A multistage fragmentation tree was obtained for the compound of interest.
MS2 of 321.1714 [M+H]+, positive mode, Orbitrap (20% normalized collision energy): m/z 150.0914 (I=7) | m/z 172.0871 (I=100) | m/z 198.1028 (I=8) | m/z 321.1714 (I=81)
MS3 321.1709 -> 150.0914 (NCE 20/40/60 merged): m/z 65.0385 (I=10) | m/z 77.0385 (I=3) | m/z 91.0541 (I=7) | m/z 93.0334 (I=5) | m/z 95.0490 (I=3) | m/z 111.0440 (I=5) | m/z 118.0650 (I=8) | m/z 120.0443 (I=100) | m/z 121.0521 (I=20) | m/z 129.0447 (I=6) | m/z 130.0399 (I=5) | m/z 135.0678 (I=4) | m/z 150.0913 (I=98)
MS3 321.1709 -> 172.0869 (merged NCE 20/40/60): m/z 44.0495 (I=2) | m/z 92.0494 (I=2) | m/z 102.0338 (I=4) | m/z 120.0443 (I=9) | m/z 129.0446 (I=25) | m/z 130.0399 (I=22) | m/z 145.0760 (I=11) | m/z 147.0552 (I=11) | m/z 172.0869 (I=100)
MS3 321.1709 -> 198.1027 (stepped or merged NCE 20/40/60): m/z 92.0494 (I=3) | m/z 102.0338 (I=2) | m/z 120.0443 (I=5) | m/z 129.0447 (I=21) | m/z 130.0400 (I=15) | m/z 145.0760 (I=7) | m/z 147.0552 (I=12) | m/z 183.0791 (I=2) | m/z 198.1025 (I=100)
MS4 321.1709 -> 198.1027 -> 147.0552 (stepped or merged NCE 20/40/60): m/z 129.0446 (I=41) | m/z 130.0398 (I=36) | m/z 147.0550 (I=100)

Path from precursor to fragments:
C19H21N4O+ -(C10H9N3)-> C9H12NO+
C19H21N4O+ -(C9H11NO)-> C10H10N3+
C19H21N4O+ -(C7H9NO)-> C12H12N3+
1. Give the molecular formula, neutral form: C19H20N4O
2. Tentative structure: c1cccc2ncc(N3CCN(c4ccccc4OC)CC3)nc12
3. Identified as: 2-[4-(2-methoxyphenyl)piperazin-1-yl]quinoxaline
